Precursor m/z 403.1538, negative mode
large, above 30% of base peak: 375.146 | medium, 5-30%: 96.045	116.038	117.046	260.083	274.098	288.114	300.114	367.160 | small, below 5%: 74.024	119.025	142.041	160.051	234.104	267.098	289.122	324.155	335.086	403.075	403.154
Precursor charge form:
[M-H]-
Which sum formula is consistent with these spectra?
C21H20N6O3
List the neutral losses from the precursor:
N2 (nitrogen) to 375.146
Translate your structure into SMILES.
O=C1COCC(CC2CN(C(=O)c3cccc(-n4cnnn4)c3)c3ccccc32)N1
Which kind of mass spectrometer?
Orbitrap ID-X, MSn scans merged into one pseudo-MS2
Collision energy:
NCE 20/30/40/60 merged
